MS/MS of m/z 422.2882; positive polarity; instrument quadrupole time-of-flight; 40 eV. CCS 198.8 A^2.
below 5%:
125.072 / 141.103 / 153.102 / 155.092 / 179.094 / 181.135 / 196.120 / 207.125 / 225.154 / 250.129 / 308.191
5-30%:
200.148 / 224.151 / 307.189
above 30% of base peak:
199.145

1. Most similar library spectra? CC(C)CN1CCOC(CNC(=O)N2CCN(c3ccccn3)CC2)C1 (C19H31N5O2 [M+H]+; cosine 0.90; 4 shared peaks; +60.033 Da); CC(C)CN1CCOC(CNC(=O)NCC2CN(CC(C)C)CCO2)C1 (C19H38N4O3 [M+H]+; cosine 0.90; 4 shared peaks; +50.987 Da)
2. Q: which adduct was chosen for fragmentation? [M+H]+
3. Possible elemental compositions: C20H35N7O3 (+1.9 ppm), C17H39N7O3S (-6.1 ppm), C20H37F6NO (+7.1 ppm), C17H36F5N5O (-7.3 ppm), C25H35N5O (-7.7 ppm); 32 CHNOPSFCl formulas within 10 ppm
4. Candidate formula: C20H35N7O3
5. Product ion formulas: 307.189 C14H23N6O2+; 224.151 C10H18N5O+; 199.145 C10H19N2O2+
6. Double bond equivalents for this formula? 7
7. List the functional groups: tertiary amine; urea; morpholine; pyrrolidine; pyrimidine
8. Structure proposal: CC1CN(CCCNC(=O)N2CCC(N(C)Cc3cc(=O)[nH]c(N)n3)C2)CC(C)O1
